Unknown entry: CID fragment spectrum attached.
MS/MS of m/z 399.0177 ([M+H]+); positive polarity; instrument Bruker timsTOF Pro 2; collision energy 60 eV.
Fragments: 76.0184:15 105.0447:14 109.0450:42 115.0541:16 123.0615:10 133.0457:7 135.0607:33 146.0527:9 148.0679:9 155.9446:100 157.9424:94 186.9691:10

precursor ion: C16H17BrFN2O2S+
fragments: 155.9446 C5H3BrN+, 135.0607 C9H8F+, 109.0450 C7H6F+
formula: C16H16BrFN2O2S
groups: sulfonamide; benzene ring; pyridine; pyrrolidine; aryl fluoride; aryl bromide
smiles: CC1(c2ccc(F)cc2)CCN(S(=O)(=O)c2ncccc2Br)C1
